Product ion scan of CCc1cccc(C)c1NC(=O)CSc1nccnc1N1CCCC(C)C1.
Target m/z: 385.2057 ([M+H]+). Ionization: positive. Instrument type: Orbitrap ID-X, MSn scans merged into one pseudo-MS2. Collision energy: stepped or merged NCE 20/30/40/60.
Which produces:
250.1007	999	C12H16N3OS+
208.0903	550	C10H14N3S+
222.1060	511	C11H16N3S+
154.0433	147	C6H8N3S+
180.0591	93	C8H10N3S+
140.0277	88	C5H6N3S+
166.0434	76	C7H8N3S+
81.0698	72	C6H9+
139.0199	61	C5H5N3S+
138.0120	52	C5H4N3S+
194.0747	52	C9H12N3S+
79.0542	49	C6H7+
